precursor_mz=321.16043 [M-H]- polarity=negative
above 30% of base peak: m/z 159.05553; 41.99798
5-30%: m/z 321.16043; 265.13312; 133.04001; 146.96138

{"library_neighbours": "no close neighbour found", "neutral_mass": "322.1681", "candidate_formulas": "C10H20F2N8O2 (-0.1 ppm), C20H22N2O2 (-1.3 ppm), C12H24ClFN6O (-2.2 ppm), C13H27FN4S2 (+4.9 ppm); 15 CHNOPSFCl formulas within 5 ppm", "formula": "C20H22N2O2", "diagnostic_ions": "41.99798 = cyanate", "groups": "amide, lactam, benzene ring", "name": "3,5-dimethyl-N-[3-(2-oxopiperidin-1-yl)phenyl]benzamide", "smiles": "Cc1cc(C)cc(C(=O)Nc2cccc(N3CCCCC3=O)c2)c1", "instrument": "Orbitrap ID-X", "collision_energy": "60% (normalized)"}
